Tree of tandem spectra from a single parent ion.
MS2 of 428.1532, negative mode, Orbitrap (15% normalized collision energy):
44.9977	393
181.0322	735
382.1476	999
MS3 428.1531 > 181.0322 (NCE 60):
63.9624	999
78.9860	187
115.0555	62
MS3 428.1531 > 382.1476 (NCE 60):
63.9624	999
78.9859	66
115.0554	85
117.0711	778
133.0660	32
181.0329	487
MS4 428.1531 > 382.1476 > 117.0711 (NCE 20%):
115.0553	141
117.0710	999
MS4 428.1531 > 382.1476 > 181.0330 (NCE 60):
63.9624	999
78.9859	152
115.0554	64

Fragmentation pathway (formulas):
C23H26NO5S- -(C14H17NO3)-> C9H9O2S-
C23H26NO5S- -(CH2O2)-> C22H24NO3S- -(C13H15NO3S)-> C9H9-
C23H26NO5S- -(CH2O2)-> C22H24NO3S- -(C13H15NO)-> C9H9O2S-
What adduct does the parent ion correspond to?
[M+HCOO]-
Assigned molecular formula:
C22H25NO3S
Report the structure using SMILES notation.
C1CCCC1(NC(=O)C1CCS(=O)(=O)c2ccccc21)c1cccc(C)c1
